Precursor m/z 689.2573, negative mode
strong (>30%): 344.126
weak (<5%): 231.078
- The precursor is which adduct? [2M-H]-
- Formula: C17H19N3O5
- From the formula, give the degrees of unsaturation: 10
- Compound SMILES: COc1ccccc1-c1nn(C)cc1C(=O)N1CCOC(C(=O)O)C1
- Instrument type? Bruker timsTOF Pro 2
- CE: stepped 20/40/60 eV
- Collision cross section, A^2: 248.1
